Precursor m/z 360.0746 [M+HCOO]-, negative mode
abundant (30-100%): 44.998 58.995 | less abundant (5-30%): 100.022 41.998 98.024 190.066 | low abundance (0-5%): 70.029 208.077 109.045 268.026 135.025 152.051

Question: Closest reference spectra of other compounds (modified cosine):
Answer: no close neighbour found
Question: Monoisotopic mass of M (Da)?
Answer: 315.0763
Question: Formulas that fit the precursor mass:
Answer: C14H18FNO2S2 (+0.3 ppm), C11H15Cl2N7 (-0.6 ppm), C8H18ClN5O4S (-1.3 ppm), C14H13ClF3N3 (+4.4 ppm); 29 CHNOPSFCl formulas within 5 ppm
Question: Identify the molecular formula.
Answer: C14H18FNO2S2
Question: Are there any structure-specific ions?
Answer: 41.998 = cyanate
Question: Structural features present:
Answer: amide; alcohol; thioether; benzene ring; aryl fluoride
Question: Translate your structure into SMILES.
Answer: c1(F)ccc(CC(=O)NCC2(O)CSCCSC2)cc1
Question: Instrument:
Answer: Orbitrap ID-X
Question: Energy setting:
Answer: NCE 60
